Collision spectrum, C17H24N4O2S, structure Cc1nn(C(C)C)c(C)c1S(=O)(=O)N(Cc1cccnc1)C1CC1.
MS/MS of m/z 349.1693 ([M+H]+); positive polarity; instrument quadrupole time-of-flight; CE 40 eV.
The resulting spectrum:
strong (>30%): 133.077
medium (5-30%): 120.081 106.066 147.092 148.100 92.050 93.058 79.043
CCS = 185.1
